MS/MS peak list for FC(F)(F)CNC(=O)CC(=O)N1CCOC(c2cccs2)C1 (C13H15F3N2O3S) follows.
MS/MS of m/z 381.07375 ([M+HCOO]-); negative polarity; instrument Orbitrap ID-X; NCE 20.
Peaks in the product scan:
**STRONG (above 30% of base peak)** 335.06799 [C13H14F3N2O3S-]
**MEDIUM (5-30%)** 210.05876; 166.01155; 122.02187 [C4H3F3N-]; 125.00616 [C6H5OS-]
**WEAK (below 5%)** 315.06177 [C13H13F2N2O3S-]
